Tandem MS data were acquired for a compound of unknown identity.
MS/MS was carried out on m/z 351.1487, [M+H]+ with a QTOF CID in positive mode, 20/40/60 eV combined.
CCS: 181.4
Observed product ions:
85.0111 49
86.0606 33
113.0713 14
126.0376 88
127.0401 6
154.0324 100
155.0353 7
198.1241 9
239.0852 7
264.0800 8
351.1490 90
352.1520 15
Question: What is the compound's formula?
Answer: C16H22N4O3S
Question: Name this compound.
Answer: 2-(2,5-dimethyl-1,3-thiazol-4-yl)-1-{3-[5-(propan-2-yl)-1,3,4-oxadiazol-2-yl]morpholin-4-yl}ethan-1-one
Question: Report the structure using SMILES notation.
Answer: Cc1nc(CC(=O)N2CCOCC2c2nnc(C(C)C)o2)c(C)s1
